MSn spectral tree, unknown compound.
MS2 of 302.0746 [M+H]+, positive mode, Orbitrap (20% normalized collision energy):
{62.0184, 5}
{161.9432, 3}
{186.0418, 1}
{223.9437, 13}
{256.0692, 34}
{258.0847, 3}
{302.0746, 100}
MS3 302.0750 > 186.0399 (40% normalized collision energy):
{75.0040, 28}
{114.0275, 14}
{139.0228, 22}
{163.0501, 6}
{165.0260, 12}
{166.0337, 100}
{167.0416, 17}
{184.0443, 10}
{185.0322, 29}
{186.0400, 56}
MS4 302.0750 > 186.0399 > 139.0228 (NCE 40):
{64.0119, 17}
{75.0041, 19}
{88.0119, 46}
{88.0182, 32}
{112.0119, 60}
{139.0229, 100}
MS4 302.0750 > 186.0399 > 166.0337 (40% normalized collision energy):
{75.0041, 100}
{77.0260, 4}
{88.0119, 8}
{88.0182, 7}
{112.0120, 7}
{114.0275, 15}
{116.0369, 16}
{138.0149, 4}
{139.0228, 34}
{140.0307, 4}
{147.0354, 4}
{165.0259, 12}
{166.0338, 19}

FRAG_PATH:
C12H11F3N3O3+ -(C4H6NO3)-> C8H5F3N2+ -(CH2FN)-> C7H3F2N+
C12H11F3N3O3+ -(C4H6NO3)-> C8H5F3N2+ -(FH)-> C8H4F2N2+
{"formula": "C12H10F3N3O3", "smiles": "C(C)(NC(=O)c1ccn2cc(C(F)(F)F)nc2c1)C(=O)O"}
